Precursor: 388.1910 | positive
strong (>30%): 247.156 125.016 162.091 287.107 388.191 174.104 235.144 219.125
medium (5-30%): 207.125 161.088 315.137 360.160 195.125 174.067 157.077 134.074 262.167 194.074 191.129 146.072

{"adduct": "[M+H]+", "candidate_formulas": "C20H26ClN5O (+2.9 ppm), C18H22FN7O2 (+4.7 ppm), C20H31F2NS2 (-7.4 ppm); 76 CHNOPSFCl formulas within 10 ppm", "formula": "C20H26ClN5O", "fragments": "315.137 C17H20ClN4+; 287.107 C15H16ClN4+; 219.125 C11H15N4O+; 207.125 C10H15N4O+; 125.016 C7H6Cl+", "diagnostic_ions": "125.016 = chlorobenzyl", "rdbe": "10", "groups": "amide, secondary amine, benzene ring, pyrrolidine, pyrimidine, aryl chloride", "smiles": "c1c(Cl)cccc1CNC1CCN(c2nc(C(=O)N(C)C)nc(C)c2C)C1", "name": "4-[(3R)-3-{[(3-chlorophenyl)methyl]amino}pyrrolidin-1-yl]-N,N,5,6-tetramethylpyrimidine-2-carboxamide", "instrument": "Bruker timsTOF Pro 2", "collision_energy": "40 eV", "ccs": "184.0"}
